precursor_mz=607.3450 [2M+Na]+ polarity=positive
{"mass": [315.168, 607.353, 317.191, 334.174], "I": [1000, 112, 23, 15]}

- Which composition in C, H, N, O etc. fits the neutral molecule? C16H24N2O3
- MS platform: Bruker timsTOF Pro 2
- Collision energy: 20 eV
